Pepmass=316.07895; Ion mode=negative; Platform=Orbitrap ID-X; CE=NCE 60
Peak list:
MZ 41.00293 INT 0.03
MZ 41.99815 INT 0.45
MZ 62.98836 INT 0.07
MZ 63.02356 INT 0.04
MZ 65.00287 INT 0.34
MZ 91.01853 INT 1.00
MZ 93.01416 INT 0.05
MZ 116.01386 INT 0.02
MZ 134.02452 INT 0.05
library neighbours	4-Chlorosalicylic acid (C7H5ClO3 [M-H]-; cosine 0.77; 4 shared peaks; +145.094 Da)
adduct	[M-H]-
neutral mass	317.0863
formula	C17H13F2NO3
smiles	O=C(NC1Cc2ccccc2C1)c1ccc2c(c1)OC(F)(F)O2
